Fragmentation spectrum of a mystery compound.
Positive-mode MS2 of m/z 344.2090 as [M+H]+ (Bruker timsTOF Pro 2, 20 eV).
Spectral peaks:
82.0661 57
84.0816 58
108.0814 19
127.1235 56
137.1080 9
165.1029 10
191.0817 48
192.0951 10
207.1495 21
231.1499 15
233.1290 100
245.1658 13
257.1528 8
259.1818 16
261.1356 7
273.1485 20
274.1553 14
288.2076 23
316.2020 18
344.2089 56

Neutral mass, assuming [M+H]+: 344.2090 - 1.0073 = 343.2017 Da.
Got 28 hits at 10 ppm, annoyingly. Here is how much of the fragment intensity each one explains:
C9H27FN9O2P +2.3 ppm, 90%
C18H25N5O2 +2.6 ppm, 100%
C13H26ClN9 +5.1 ppm, 94%
C13H25F4N5O +6.4 ppm, 89%
Final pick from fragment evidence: C18H25N5O2, at +2.6 ppm, RDBE 9.
Here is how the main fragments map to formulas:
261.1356 C13H17N4O2+, loss of C5H9N
108.0814 C7H10N+, loss of C11H16N4O2
84.0816 C5H10N+, loss of C13H16N4O2; tetrahydropyridinium (piperidine type)
82.0661 C5H8N+, loss of C13H18N4O2
Putative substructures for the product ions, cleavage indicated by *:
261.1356 *n1nnc(C(=O)Nc2ccccc2OCCC)c1C
84.0816 *C1CCNCC1
82.0661 *C1CCNCC1
Solution: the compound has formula C18H25N5O2 and SMILES CCCOc1ccccc1NC(=O)c1nnn(C2CCNCC2)c1C.
Isomers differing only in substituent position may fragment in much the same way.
